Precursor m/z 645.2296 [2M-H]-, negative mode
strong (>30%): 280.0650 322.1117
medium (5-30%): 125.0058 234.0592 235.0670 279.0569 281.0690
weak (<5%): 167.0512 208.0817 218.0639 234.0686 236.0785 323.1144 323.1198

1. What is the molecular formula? C16H21NO4S
2. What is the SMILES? C1(C(=O)O)CCCCN1C(=O)c1ccc(S(=O)C(C)C)cc1
3. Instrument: Bruker timsTOF Pro 2
4. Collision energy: 40 eV
5. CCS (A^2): 245.4
